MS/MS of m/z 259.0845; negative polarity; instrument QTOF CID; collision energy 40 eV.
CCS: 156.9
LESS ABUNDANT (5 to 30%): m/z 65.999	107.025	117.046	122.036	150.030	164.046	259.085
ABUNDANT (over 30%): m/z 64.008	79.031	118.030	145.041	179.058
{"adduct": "[M-H]-", "neutral_mass": "260.0909", "candidate_formulas": "C11H20Cl2F2 (+2.9 ppm), C12H12N4O3 (+3.2 ppm), C8H17FO8 (+4.0 ppm), C10H9FN8 (-6.3 ppm); 25 CHNOPSFCl formulas within 10 ppm", "formula": "C12H12N4O3", "precursor_ion": "C12H11N4O3-", "fragments": "179.058 C7H7N4O2-, 164.046 C7H6N3O2-, 150.030 C6H4N3O2-, 122.036 C5H4N3O-, 107.025 C5H3N2O-", "groups": "nitrile; furan; pyrimidine", "name": "6-{[(furan-3-yl)methyl]amino}-1,3-dimethyl-2,4-dioxo-1,2,3,4-tetrahydropyrimidine-5-carbonitrile", "smiles": "Cn1c(NCc2ccoc2)c(C#N)c(=O)n(C)c1=O"}
